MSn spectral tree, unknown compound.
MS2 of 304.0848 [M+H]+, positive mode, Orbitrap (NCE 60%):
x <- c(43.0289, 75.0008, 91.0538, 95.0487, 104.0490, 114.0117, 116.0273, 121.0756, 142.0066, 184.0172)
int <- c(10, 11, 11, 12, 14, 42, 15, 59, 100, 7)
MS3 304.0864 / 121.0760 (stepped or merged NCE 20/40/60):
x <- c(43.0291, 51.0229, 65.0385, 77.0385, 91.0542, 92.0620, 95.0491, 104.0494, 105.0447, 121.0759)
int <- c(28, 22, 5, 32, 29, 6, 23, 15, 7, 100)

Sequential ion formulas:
C13H14N5O2S+, minus C6H5N3O2S gives C7H9N2+
1. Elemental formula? C13H13N5O2S
2. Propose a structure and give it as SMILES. CC(=O)Nc1nnc(CC(=O)NN=Cc2ccccc2)s1
